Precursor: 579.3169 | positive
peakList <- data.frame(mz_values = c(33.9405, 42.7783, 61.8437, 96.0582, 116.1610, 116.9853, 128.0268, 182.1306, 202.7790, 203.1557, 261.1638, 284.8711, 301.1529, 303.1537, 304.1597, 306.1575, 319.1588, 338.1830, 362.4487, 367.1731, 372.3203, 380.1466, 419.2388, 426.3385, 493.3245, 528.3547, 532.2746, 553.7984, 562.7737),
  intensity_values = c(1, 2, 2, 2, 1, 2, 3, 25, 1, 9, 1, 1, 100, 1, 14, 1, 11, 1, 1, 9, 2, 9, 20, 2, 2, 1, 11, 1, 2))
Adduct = [2M+Na]+
Neutral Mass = 278.1630
Formula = C15H22N2O3
Fragments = 301.1529 C15H22N2NaO3+, 203.1557 C13H19N2+
Rdbe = 6
Smiles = c1cc(CN(CC)C(=O)C(CC)N2CCCC2=O)co1
Instrument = Bruker timsTOF Pro 2
Collision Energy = 20/40/60 eV combined
Ccs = 226.7
